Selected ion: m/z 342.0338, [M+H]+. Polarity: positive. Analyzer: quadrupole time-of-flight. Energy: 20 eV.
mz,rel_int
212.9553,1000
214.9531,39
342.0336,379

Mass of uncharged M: 341.0263. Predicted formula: C14H16BrNO4. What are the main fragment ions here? 212.9553 C8H6BrO2+. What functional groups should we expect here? carboxylic acid; amide; methoxy; benzene ring; pyrrolidine; aryl bromide. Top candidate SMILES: OC(=O)C1(C)CCN(C(=O)c2ccc(Br)cc2OC)C1.
